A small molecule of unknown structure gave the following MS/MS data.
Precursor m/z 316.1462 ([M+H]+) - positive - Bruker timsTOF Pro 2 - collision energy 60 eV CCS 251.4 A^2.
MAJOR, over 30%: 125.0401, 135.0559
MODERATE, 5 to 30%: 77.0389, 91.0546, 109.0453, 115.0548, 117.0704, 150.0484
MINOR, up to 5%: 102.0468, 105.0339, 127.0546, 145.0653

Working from [M+H]+: M = 316.1462 - 1.0073 = 315.1389 Da.
Exam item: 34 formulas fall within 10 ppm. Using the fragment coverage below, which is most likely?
C14H19F2N3O3 -1.7 ppm, 98%
C17H18FN3O2 +2.0 ppm, 100%
C15H23FNO3P -3.3 ppm, 98%
C12H19ClFN7 +4.7 ppm, 98%
C10H15F2N9O +6.9 ppm, 100%
Fragment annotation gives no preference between C17H18FN3O2 and C10H15F2N9O; C17H18FN3O2 is the formula (+2.0 ppm, RDBE 10).
Assign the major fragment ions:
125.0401 C7H6FO+, loss of C10H13N3O
117.0704 C9H9+, loss of C8H10FN3O2
115.0548 C9H7+, loss of C8H12FN3O2
109.0453 C7H6F+, loss of C10H13N3O2; fluorobenzyl
77.0389 C6H5+, loss of C11H14FN3O2; phenyl
Interpreted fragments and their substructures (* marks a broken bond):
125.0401 *COc1c(*)cccc1F
Assigned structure C1CCn2nc(C(=O)NC3CCCOc4c(F)cccc43)cc21; molecular formula C17H18FN3O2.
